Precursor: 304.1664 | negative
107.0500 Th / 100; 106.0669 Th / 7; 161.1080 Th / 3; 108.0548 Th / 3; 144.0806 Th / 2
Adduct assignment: [M-H]-
Neutral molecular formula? C16H23N3O3
Note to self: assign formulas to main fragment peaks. 107.0500 C7H7O-, 106.0669 C7H8N-
Identify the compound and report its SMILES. CCC(Oc1ccccc1C)C(=O)N1CC(NC(=O)NC)C1
Instrument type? Bruker timsTOF Pro 2
Which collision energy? 40 eV
CCS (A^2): 174.3
